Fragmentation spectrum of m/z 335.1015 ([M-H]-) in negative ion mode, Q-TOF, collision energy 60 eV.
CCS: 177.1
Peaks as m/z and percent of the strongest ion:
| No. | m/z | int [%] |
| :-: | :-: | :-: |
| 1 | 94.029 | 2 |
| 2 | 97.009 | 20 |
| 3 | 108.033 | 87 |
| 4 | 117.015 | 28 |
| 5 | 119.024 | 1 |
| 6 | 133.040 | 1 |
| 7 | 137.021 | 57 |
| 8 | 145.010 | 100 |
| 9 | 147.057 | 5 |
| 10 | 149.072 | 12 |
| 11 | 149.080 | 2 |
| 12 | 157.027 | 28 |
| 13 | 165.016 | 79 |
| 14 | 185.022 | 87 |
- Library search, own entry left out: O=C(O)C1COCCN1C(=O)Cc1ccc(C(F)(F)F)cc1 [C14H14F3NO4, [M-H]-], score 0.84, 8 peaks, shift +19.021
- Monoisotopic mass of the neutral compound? 336.1086
- Neutral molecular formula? C17H15F3N2O2
- What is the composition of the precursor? C17H14F3N2O2-
- Top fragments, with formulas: 185.022 C9H4F3O-; 165.016 C9H3F2O-; 157.027 C8H4F3-; 149.072 C8H9N2O-; 145.010 C9H2FO-; 137.021 C8H3F2-; 117.015 C8H2F-; 108.033 C5H4N2O-
- Predicted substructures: amide; benzene ring; pyridine; trifluoromethyl
- What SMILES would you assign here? CC1CN(C(=O)Cc2ccc(C(F)(F)F)cc2)c2cccnc2O1
